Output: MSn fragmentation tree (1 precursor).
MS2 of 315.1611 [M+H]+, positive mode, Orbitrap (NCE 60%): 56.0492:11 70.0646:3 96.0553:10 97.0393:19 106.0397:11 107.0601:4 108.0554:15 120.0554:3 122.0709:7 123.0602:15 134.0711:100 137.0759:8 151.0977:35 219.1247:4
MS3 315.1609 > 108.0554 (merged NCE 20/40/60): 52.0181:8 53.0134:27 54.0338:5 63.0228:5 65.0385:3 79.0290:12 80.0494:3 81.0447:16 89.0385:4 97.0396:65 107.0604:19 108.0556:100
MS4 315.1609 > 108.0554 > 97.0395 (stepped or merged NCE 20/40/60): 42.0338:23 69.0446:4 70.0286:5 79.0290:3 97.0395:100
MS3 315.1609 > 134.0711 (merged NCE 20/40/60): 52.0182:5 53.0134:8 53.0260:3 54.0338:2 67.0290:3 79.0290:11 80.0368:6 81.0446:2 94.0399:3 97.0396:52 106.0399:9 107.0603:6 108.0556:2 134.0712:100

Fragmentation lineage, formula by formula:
C17H20FN4O+ -(C12H14FNO)-> C5H6N3+
C17H20FN4O+ -(C10H12FNO)-> C7H8N3+
1. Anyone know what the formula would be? C17H19FN4O
2. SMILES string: Cc1ccc(CCC(=O)N2CC(Nc3ncccn3)C2)cc1F
